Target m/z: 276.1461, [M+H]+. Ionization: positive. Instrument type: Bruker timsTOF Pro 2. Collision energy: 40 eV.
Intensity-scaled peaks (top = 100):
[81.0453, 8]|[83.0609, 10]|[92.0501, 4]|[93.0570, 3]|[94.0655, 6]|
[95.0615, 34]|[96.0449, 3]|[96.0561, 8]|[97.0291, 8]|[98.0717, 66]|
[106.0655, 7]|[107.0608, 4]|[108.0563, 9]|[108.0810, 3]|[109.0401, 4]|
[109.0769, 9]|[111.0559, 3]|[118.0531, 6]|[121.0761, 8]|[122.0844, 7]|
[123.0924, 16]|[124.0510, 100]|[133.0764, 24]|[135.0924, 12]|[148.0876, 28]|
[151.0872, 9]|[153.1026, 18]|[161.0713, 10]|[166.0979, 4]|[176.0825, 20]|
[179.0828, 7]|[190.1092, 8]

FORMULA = C13H17N5O2
SMILES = Cc1cc(NC(=O)C2CCOC2c2cnn(C)c2)[nH]n1
NAME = (2S,3S)-2-(1-methyl-1H-pyrazol-4-yl)-N-(3-methyl-1H-pyrazol-5-yl)oxolane-3-carboxamide
